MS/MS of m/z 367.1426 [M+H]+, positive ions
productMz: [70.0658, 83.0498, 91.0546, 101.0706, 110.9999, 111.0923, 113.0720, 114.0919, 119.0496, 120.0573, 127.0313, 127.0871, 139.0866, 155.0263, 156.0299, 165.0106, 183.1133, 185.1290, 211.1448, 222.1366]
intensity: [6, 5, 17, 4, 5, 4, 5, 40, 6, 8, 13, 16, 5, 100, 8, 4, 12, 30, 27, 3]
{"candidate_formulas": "C10H25Cl2FN6O3 (+1.1 ppm), C18H23ClN2O4 (+1.9 ppm), C14H16F2N8O2 (-3.0 ppm), C19H18N4O4 (+6.9 ppm); 96 CHNOPSFCl formulas within 10 ppm", "formula": "C18H23ClN2O4", "fragments": "211.1448 C11H19N2O2+; 185.1290 C9H17N2O2+; 183.1133 C9H15N2O2+; 155.0263 C8H8ClO+; 127.0871 C6H11N2O+; 127.0313 C7H8Cl+; 114.0919 C6H12NO+; 91.0546 C7H7+", "rdbe": "8", "smiles": "CC(Oc1ccccc1Cl)C(=O)NC1CCN(C2CCOCC2)C1=O", "instrument": "Bruker timsTOF Pro 2", "collision_energy": "40 eV", "ccs": "187.4"}
